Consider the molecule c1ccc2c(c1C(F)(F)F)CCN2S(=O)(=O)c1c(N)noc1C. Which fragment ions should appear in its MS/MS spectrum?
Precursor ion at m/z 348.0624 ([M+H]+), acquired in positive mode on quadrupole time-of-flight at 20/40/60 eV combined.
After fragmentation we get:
strong (>30%): 186.0535 187.0611 348.0632
medium (5-30%): 98.0483 145.0075 163.0183 166.0473 234.0204 284.1013
weak (<5%): 97.0407 117.0579 118.0653 240.0708 241.0830 242.0862 267.0765
CCS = 169.5
